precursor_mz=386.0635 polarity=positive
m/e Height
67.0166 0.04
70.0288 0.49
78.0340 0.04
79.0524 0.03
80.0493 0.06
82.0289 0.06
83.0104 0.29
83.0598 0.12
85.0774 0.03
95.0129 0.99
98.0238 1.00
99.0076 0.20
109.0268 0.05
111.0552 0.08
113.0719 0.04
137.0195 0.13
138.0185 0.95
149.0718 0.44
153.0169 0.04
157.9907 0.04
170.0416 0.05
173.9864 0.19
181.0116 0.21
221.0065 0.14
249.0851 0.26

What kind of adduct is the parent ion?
[M+H]+
Which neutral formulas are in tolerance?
C20H10F3NO4 (+0.1 ppm), C12H14F3N3O6S (+1.8 ppm), C13H15F4N3O2S2 (+5.3 ppm); 179 CHNOPSFCl formulas within 10 ppm
From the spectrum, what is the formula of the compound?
C12H14F3N3O6S
Proposed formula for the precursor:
C12H15F3N3O6S+
Assign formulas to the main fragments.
98.0238 C4H4NO2+, 95.0129 C5H3O2+, 70.0288 C3H4NO+
What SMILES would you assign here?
NC(=O)c1ccc(S(=O)(=O)N2CCN(C(=O)OCC(F)(F)F)CC2)o1
Instrument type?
Bruker timsTOF Pro 2
Collision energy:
60 eV
CCS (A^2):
170.1
